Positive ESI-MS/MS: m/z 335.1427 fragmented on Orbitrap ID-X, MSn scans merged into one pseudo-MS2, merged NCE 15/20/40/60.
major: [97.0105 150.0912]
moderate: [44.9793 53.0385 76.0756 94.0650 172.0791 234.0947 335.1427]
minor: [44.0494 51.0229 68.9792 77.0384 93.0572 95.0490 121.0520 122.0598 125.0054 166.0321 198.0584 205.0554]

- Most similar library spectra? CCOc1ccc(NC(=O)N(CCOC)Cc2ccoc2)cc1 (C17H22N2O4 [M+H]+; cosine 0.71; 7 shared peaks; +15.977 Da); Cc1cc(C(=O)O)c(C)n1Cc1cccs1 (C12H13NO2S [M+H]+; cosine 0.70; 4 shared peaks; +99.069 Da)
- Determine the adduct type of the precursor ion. [M+H]+
- Candidate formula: C17H22N2O3S
- Fragment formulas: 172.0791 C8H14NOS+, 97.0105 C5H5S+, 76.0756 C3H10NO+
- Structure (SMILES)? CCOc1ccccc1NC(=O)N(CCOC)Cc1ccsc1
